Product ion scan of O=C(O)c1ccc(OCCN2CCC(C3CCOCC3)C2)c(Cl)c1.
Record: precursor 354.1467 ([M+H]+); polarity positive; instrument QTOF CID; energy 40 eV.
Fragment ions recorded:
| m/z | rel. int. | ion |
|---|---|---|
| 71.0731 | 28 | C4H9N+ |
| 98.0970 | 24 | C6H12N+ |
| 112.1131 | 32 | C7H14N+ |
| 154.1235 | 29 | C9H16NO+ |
| 168.1384 | 23 | C10H18NO+ |
| 182.1544 | 100 | C11H20NO+ |
| 228.0432 | 27 | C10H11ClNO3+ |
| 354.1470 | 96 | C18H25ClNO4+ |
Ion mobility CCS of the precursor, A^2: 188.3
